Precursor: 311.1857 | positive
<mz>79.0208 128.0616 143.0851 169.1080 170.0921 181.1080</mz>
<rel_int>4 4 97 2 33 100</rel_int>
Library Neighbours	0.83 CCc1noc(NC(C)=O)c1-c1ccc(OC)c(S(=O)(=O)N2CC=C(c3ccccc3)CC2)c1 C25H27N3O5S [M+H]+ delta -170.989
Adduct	[M+H]+
Formula	C18H22N4O
Fragments	181.1080 C8H13N4O+, 143.0851 C11H11+, 128.0616 C10H8+
Smiles	Cc1c(C(=O)N2CC=C(c3ccccc3)CC2)nnn1C(C)C
Instrument	Orbitrap ID-X
Collision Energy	NCE 20
